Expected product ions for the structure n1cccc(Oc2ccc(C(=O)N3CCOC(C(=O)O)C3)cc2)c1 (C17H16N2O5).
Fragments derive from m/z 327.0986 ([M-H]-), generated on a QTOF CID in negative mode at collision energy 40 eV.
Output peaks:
[94.030, 66] [C5H4NO-] [170.060, 100] [C11H8NO-] [170.068, 13] [198.055, 3] [C12H8NO2-] [212.071, 13] [C13H10NO2-] [239.077, 6] [C11H13NO5-] [239.084, 20] [239.105, 4] [255.079, 16] [257.092, 15] [C14H13N2O3-] [269.060, 6] [283.104, 3] [C16H15N2O3-] [327.095, 5] [C17H15N2O5-]
